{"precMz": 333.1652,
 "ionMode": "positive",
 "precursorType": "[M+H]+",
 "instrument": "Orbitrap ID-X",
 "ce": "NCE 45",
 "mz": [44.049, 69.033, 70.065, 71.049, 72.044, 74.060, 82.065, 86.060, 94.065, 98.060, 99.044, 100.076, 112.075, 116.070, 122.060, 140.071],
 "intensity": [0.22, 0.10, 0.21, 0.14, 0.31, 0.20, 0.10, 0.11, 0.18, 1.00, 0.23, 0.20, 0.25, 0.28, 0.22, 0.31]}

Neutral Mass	332.1584
Formula	C14H24N2O7
Fragments	140.071 C7H10NO2+, 98.060 C5H8NO+, 72.044 C3H6NO+
Smiles	CNC1C(O)C(NC)C2OC3(O)C(=O)CC(C)OC3OC2C1O
Name	Spectinomycin
Main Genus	Streptomyces
